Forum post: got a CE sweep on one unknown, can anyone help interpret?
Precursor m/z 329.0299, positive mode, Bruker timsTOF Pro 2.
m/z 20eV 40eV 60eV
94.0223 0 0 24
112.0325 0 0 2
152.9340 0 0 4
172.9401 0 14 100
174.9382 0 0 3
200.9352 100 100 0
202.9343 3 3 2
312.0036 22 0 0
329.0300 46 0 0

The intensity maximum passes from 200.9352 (C7H3BrFO+) at low energy to 172.9401 (C6H3BrF+) at high energy.
adduct: [M+H]+
fragments: 312.0036 C13H12BrFNO2+, 200.9352 C7H3BrFO+, 172.9401 C6H3BrF+, 94.0223 C6H3F+
formula: C13H14BrFN2O2
smiles: CC1CN(C(=O)c2ccc(F)cc2Br)CC1C(N)=O
